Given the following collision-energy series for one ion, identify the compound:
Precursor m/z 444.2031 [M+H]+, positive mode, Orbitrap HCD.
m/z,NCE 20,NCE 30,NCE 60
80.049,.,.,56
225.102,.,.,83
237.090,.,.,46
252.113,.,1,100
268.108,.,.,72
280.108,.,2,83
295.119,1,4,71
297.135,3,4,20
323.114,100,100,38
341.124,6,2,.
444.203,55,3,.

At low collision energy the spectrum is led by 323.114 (C17H15N4O3+); at high energy, 252.113 (C15H14N3O+) takes over.
formula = C25H25N5O3
smiles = COc1ccc(-c2cc3nc4c(c(=O)n3[nH]2)CCN(C(=O)Nc2ccc(C)cc2C)C4)cc1
